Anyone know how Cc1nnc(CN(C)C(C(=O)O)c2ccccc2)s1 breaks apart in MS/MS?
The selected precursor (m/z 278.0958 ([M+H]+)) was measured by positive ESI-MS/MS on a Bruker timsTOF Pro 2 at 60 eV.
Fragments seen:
(135.0456,5)
(107.0499,27)
(101.0174,3)
(79.0553,100)
(77.0397,60)
CCS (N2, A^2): 160.5
